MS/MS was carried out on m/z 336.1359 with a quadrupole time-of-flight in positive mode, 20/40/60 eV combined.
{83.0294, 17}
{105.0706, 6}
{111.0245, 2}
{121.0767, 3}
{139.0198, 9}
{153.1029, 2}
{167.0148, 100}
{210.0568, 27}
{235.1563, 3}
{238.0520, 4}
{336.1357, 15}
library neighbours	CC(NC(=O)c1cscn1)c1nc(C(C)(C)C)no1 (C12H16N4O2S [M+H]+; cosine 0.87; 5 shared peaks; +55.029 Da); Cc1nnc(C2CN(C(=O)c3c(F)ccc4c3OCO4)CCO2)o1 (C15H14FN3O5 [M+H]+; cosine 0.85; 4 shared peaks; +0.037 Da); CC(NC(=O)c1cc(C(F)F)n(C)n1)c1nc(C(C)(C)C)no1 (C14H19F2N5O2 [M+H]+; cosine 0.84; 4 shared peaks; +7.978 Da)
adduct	[M+H]+
formula	C16H18FN3O4
precursor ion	C16H19FN3O4+
fragments	210.0568 C10H9FNO3+, 167.0148 C8H4FO3+, 139.0198 C7H4FO2+
smiles	CC(C)(C)c1noc(C(C)NC(=O)c2ccc(C(=O)O)cc2F)n1
